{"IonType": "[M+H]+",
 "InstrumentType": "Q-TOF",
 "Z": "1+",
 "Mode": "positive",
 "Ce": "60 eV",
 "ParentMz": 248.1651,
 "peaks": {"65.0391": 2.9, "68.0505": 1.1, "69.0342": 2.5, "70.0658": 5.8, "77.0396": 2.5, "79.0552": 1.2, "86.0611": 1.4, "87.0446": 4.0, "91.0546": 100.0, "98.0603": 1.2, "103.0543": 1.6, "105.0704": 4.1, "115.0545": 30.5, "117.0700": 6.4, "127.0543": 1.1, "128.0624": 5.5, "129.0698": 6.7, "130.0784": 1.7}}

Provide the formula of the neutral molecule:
C15H21NO2
What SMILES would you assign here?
O=C(O)CCCN1CCCC1Cc1ccccc1
